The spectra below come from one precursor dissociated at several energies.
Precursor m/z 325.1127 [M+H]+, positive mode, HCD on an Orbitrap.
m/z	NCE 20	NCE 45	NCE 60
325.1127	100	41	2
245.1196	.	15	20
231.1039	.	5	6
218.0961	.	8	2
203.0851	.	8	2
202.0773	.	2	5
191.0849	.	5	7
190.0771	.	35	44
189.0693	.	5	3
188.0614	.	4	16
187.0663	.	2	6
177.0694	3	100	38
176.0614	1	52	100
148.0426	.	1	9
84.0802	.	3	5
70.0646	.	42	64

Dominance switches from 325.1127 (C14H18FN4O2S+) to 176.0614 (C9H7FN3+) across the collision energy range.
Fragment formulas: 245.1196 C13H14FN4+, 190.0771 C10H9FN3+, 188.0614 C10H7FN3+, 177.0694 C6H13N2O2S+, 176.0614 C9H7FN3+, 70.0646 C4H8N+
Formula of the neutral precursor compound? C14H17FN4O2S
What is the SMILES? CN(C1CCN(c2ncnc3ccc(F)cc23)C1)S(C)(=O)=O
Compound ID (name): N-[1-(6-fluoroquinazolin-4-yl)pyrrolidin-3-yl]-N-methylmethanesulfonamide
